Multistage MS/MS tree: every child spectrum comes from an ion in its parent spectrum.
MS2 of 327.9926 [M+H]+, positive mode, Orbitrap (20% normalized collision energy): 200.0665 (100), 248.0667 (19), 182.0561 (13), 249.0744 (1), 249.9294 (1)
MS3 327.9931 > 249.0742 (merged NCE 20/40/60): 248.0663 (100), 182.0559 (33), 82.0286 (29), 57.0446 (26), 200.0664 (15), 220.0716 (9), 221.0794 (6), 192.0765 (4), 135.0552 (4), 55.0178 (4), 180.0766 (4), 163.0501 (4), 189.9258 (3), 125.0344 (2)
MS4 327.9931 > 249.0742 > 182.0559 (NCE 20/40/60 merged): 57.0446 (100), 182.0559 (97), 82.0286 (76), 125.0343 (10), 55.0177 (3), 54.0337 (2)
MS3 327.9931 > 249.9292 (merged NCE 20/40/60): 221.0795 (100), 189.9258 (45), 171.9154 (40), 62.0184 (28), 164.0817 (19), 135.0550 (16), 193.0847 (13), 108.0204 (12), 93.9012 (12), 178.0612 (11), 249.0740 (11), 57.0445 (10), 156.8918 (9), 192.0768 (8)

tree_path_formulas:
C11H11BrN3O4+ -(Br)-> C11H11N3O4+ -(C4H3O)-> C7H8N3O3+
Formula	C11H10BrN3O4
Smiles	Cn1c(NC(=O)c2ccc(Br)o2)cc(=O)n(C)c1=O
